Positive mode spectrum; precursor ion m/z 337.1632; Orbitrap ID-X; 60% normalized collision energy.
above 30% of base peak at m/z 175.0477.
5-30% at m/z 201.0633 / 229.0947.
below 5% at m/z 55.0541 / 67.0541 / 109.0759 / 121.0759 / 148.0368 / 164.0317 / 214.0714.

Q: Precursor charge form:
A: [M+H]+
Q: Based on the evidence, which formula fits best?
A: C17H19F3N4
Q: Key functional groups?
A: aniline nitrogen; pyridine; piperidine; trifluoromethyl
Q: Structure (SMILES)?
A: CN(c1ccccn1)C1CCN(c2ccc(C(F)(F)F)cn2)CC1
